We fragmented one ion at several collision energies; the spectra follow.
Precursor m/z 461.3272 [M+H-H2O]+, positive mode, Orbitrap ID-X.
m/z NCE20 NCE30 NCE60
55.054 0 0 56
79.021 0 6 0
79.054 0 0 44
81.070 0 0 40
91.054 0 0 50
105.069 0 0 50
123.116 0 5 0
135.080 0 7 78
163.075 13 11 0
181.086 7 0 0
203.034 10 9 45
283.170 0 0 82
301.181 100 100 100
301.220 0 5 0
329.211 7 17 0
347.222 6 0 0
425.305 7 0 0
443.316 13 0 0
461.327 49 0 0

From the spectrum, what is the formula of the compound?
C28H46O6
Any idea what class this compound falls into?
Bile acids, alcohols and derivatives
Putative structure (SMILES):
CC(C)C(C)CC(O)C(C)(O)C1CCC2(O)C3=CC(=O)C4CC(O)C(O)CC4(C)C3CCC12C
